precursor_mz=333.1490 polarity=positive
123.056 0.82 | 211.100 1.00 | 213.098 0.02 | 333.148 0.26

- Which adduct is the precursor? [M+H]+
- Formulas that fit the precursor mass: C15H26ClN2O2P (-1.0 ppm), C17H23F3OS (-1.3 ppm), C17H21ClN4O (+4.0 ppm); 56 CHNOPSFCl formulas within 10 ppm
- Candidate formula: C17H21ClN4O
- Major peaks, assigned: 211.100 C11H16ClN2+; 123.056 C6H7N2O+
- List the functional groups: amide, tertiary amine, benzene ring, piperazine, pyrazole, aryl chloride
- Deduced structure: CCc1[nH]ncc1C(=O)N1CCN(Cc2cccc(Cl)c2)CC1
- Which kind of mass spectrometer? Bruker timsTOF Pro 2
- CE: 20 eV
- Collision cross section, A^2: 186.5
